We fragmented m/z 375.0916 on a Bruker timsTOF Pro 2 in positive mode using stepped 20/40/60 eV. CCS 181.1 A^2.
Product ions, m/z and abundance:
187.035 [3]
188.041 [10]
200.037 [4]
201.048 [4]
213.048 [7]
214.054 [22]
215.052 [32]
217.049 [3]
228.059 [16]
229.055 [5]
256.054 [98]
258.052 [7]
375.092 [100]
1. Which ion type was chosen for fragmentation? [M+H]+
2. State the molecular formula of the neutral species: C20H14N4O2S
3. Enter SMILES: N#Cc1ccc(OCC(=O)Nc2ccc(-c3cn4ccsc4n3)cc2)cc1
4. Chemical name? 2-(4-cyanophenoxy)-N-(4-{imidazo[2,1-b][1,3]thiazol-6-yl}phenyl)acetamide
